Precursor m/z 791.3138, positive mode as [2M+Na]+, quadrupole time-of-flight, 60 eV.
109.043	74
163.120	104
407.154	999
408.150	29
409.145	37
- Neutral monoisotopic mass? 384.1620
- What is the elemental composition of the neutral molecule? C20H24N4O2S
- Precursor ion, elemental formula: C40H48N8NaO4S2+
- What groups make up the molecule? amide; benzene ring; pyrazole; thiazole
- Structure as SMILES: CCCOc1ccc(CNC(=O)c2sc(-c3cnn(C)c3)nc2C)c(C)c1
